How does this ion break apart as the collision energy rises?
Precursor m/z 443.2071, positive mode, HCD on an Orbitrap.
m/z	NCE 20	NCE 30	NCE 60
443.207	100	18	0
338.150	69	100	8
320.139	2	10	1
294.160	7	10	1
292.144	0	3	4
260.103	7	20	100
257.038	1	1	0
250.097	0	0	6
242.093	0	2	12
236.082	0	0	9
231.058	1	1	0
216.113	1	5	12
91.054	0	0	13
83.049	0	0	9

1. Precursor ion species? [M+H]+
2. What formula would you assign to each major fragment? 338.150 C19H20N3O3+, 320.139 C19H18N3O2+, 294.160 C18H20N3O+, 242.093 C13H12N3O2+, 216.113 C12H14N3O+, 91.054 C7H7+
3. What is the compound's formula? C26H26N4O3
4. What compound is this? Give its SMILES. COc1cccc(NC(=O)c2cnn3c2NC2=C(C(=O)CC(C)(C)C2)C3c2ccccc2)c1
